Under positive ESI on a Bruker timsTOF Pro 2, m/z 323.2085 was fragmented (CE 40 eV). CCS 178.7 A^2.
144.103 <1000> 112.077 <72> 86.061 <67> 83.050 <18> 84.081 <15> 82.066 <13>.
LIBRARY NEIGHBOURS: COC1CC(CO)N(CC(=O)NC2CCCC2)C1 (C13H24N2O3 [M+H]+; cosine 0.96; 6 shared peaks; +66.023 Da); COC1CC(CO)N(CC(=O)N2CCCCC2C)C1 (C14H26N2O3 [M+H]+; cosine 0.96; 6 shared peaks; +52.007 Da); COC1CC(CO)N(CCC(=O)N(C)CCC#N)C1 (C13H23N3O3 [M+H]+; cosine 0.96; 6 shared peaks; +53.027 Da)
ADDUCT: [M+H]+
FORMULA: C16H26N4O3
SMILES: COC1CC(CO)N(CC(=O)Nc2ccnn2C2CCCC2)C1
